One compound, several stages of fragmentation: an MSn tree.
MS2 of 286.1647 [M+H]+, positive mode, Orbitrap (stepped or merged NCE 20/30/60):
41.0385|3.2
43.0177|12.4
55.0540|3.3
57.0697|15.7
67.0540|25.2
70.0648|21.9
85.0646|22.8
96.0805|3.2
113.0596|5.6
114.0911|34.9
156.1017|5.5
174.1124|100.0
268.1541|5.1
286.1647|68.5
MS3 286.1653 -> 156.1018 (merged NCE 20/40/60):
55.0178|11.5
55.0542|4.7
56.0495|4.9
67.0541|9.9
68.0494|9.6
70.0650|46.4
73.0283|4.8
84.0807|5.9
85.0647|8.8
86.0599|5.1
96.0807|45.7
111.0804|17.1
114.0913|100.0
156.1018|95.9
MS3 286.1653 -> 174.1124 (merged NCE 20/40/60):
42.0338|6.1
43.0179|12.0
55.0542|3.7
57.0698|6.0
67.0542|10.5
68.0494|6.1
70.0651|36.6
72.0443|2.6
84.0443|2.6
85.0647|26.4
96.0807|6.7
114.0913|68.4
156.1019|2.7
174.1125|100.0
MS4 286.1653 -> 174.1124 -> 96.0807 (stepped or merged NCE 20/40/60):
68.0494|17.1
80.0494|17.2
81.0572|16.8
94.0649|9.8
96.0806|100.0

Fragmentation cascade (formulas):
C14H24NO5+ -(C6H10O3)-> C8H14NO2+
C14H24NO5+ -(C6H8O2)-> C8H16NO3+ -(C2H6O3)-> C6H10N+
{"formula": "C14H23NO5", "smiles": "C1(CN(CCC(=O)O)C(=O)C2CCCOC2)CCCO1"}
